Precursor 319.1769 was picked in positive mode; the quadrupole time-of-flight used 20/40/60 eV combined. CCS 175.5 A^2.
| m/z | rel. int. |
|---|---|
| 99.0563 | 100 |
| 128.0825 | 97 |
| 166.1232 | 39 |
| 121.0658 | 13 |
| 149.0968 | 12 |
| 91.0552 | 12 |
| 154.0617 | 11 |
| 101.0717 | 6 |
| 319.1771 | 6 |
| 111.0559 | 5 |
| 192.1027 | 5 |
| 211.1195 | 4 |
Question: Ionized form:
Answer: [M+H]+
Question: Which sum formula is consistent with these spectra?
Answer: C16H22N4O3
Question: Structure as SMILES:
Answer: Cc1ccc(OCC(C)NC(=O)NCCc2nc(C)no2)cc1
Question: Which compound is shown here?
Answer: 3-[2-(3-methyl-1,2,4-oxadiazol-5-yl)ethyl]-1-[1-(4-methylphenoxy)propan-2-yl]urea
